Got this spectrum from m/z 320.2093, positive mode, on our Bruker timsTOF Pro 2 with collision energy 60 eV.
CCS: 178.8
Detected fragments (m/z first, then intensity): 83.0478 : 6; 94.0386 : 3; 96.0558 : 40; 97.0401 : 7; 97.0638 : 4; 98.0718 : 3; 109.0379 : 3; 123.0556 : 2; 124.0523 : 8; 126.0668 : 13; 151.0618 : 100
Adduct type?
[M+H]+
Neutral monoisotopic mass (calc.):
319.2008
Main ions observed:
151.0618 C6H7N4O+; 97.0638 C6H9O+; 83.0478 C5H7O+
Formula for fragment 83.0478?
C5H7O+
Which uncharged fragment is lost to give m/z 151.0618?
C10H19NO
Deduce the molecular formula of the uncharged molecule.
C16H25N5O2
Any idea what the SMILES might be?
CCCCC(CC)C(=O)N(C)Cc1nnc2c(=O)n(C)ccn12
Known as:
2-ethyl-N-methyl-N-({7-methyl-8-oxo-7H,8H-[1,2,4]triazolo[4,3-a]pyrazin-3-yl}methyl)hexanamide
